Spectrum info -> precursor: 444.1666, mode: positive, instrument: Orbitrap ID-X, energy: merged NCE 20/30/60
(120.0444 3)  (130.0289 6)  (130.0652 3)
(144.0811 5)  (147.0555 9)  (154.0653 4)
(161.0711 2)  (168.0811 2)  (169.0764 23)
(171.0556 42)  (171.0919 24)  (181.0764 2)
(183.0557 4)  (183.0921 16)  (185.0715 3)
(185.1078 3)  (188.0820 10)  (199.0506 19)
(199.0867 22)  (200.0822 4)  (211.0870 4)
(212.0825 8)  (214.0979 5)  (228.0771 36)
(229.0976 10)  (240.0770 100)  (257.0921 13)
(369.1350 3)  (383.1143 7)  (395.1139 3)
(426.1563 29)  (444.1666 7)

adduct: [M+H]+
formula: C24H21N5O4
fragments: 426.1563 C24H20N5O3+, 240.0770 C13H10N3O2+, 228.0771 C12H10N3O2+, 171.0919 C11H11N2+, 171.0556 C10H7N2O+
rdbe: 17
class: Benzodiazines
np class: Alkaloids; Anthranilic acid alkaloids; Quinazoline alkaloids
name: Cottoquinazoline F
smiles: CC1NC2N(C1=O)c1ccccc1C21CC2C(=O)N(C)C(O1)c1nc3ccccc3c(=O)n12
reported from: Aspergillus fischeri
